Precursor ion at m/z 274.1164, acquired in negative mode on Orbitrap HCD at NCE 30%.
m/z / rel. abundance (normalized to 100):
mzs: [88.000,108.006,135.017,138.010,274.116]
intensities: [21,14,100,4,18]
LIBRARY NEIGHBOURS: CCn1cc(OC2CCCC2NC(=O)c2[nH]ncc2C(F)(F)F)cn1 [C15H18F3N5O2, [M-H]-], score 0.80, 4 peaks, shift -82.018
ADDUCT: [M-H]-
CANDIDATE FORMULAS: C10H21N5S2 (-0.6 ppm), C10H13N9O (-2.3 ppm), C9H17N5O5 (+2.6 ppm), C12H16F3N3O (-3.2 ppm), C7H19F2N5O2S (+3.4 ppm); 6 CHNOPSFCl formulas within 5 ppm
FORMULA: C12H16F3N3O
FRAGMENTS: 138.010 C5HFN3O-, 135.017 C4H2F3N2-
SMILES: C1(C(C)C)CC(NC(=O)c2[nH]ncc2C(F)(F)F)C1
